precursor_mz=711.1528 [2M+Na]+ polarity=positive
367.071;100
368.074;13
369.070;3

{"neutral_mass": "344.0806", "formula": "C15H15F3N2O2S", "instrument": "Bruker timsTOF Pro 2", "collision_energy": "40 eV", "ccs": "245.3"}
